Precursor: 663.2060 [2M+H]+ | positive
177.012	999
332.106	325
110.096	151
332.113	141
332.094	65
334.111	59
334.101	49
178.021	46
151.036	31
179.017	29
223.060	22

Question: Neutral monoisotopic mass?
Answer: 331.0991
Question: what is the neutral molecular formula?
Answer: C16H17N3O3S
Question: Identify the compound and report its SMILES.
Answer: O=C(O)C1C2CCCC2CN1C(=O)c1ccc(-c2cc[nH]n2)s1
Question: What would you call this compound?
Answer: 2-[5-(1H-pyrazol-3-yl)thiophene-2-carbonyl]-octahydrocyclopenta[c]pyrrole-1-carboxylic acid
Question: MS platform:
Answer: Bruker timsTOF Pro 2
Question: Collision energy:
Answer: 40 eV
Question: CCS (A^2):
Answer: 251.7
